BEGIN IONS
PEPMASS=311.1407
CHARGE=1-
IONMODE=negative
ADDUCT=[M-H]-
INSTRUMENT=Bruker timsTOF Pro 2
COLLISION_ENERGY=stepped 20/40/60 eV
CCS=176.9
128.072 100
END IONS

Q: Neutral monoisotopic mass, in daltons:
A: 312.1474
Q: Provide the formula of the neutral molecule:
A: C18H20N2O3
Q: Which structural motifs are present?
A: carboxylic acid, urea, benzene ring, pyrrolidine
Q: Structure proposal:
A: CC1(C(=O)O)CCN(C(=O)NCc2ccc3ccccc3c2)C1
